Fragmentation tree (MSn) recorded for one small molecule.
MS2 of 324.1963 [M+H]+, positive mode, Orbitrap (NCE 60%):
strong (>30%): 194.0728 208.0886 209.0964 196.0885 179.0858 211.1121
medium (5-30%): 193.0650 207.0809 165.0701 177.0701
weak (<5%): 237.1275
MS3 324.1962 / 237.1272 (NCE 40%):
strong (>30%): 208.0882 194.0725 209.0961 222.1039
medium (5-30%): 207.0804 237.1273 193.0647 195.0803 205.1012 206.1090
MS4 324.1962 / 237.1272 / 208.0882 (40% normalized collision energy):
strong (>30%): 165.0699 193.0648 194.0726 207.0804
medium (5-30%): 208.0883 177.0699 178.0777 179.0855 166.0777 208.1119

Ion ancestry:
C21H26NO2+, minus C4H9NO gives C17H17O+, minus C2H5 gives C15H12O+
FORMULA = C21H25NO2
SMILES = C1Cc2c(-c3ccc(OC)cc3)cccc2C(C)N1C(=O)CCC
NAME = 1-[5-(4-METHOXYPHENYL)-1-METHYL-1,2,3,4-TETRAHYDROISOQUINOLIN-2-YL]BUTAN-1-ONE
